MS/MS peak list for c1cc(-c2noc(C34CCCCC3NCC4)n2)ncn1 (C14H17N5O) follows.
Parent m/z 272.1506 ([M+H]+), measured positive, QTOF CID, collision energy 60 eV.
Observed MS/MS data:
Medium (5-30%): 65.0384 [C5H5+], 81.0698 [C6H9+], 83.0727 [C5H9N+], 93.0701 [C7H9+], 95.0736 [C6H9N+], 96.0808 [C6H10N+], 105.0703 [C8H9+], 106.0403 [C5H4N3+]
Strong (above 30% of base peak): 67.0543 [C5H7+], 77.0385 [C6H5+], 79.0291 [C4H3N2+], 79.0541 [C6H7+], 80.0494 [C5H6N+], 82.0654 [C5H8N+], 91.0542 [C7H7+], 94.0661 [C6H8N+], 95.0857 [C7H11+], 122.0351, 122.0967 [C8H12N+], 124.1125 [C8H14N+]
